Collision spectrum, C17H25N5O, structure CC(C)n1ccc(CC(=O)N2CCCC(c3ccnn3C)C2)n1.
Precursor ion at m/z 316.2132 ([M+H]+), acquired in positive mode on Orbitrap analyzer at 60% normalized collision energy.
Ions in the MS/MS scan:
```
44.0493; 24 [C2H6N+]
56.0492; 21 [C3H6N+]
70.0648; 420 [C4H8N+]
81.0444; 999 [C4H5N2+]
84.0805; 32 [C5H10N+]
95.0601; 175 [C5H7N2+]
97.0757; 99 [C5H9N2+]
99.0550; 74
109.0394; 60 [C5H5N2O+]
109.0758; 25 [C6H9N2+]
123.0915; 355 [C7H11N2+]
135.0915; 26 [C8H11N2+]
137.1072; 168 [C8H13N2+]
149.1073; 34 [C9H13N2+]
166.1339; 145 [C9H16N3+]
```
